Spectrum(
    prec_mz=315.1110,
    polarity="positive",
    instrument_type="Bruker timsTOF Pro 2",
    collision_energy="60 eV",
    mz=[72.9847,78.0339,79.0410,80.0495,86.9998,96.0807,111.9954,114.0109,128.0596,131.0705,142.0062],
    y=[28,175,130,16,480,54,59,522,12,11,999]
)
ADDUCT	[M+H]+
FORMULA	C14H19ClN2O4
GROUPS	carboxylic acid; amide; methoxy; piperidine; aryl chloride
SMILES	COCC1(C(=O)O)CCCN(C(=O)c2cc(Cl)cn2C)C1
